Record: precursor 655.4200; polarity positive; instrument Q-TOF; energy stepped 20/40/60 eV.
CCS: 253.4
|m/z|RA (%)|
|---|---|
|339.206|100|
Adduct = [2M+Na]+
Formula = C19H28N2O2
